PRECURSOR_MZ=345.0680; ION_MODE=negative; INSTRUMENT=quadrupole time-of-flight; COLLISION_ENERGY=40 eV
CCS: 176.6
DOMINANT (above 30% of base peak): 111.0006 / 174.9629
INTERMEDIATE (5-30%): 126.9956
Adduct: [M-H]-
Exact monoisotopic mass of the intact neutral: 346.0754
Which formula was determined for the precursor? C14H18ClN2O4S-
Formula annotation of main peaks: 174.9629 C6H4ClO2S-; 111.0006 C6H4Cl-
Q: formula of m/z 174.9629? C6H4ClO2S-
Loss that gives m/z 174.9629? C8H14N2O2
Which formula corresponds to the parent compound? C14H19ClN2O4S
Compute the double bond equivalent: 6
Which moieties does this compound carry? amide, alcohol, sulfonamide, benzene ring, aryl chloride
Molecular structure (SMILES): CC1(NC(=O)C(CO)NS(=O)(=O)c2ccc(Cl)cc2)CCC1
